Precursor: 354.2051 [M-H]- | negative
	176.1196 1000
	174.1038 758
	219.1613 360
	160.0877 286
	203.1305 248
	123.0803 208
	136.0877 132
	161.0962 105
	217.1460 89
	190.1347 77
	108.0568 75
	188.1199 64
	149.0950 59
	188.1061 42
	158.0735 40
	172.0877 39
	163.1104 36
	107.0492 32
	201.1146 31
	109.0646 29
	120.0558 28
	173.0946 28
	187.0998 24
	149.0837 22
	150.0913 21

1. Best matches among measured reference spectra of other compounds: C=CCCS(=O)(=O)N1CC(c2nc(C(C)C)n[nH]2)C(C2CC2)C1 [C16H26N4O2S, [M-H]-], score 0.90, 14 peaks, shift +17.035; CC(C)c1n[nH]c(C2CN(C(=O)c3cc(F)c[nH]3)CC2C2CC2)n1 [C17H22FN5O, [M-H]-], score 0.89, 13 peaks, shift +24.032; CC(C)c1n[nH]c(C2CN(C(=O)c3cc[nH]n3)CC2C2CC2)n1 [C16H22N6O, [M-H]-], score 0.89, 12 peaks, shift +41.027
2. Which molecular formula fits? C18H25N7O
3. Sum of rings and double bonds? 10
4. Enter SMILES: CNc1cnc(C(=O)N2CC(c3nc(C(C)C)n[nH]3)C(C3CC3)C2)cn1
5. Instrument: Bruker timsTOF Pro 2
6. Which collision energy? 60 eV
7. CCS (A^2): 198.9
